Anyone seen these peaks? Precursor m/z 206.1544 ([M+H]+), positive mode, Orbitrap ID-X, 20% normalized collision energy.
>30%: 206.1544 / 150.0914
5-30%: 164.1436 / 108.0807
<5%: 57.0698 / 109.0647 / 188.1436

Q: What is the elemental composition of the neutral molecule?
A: C13H19NO
Q: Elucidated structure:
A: CCCCc1ccc(NC(C)=O)c(C)c1
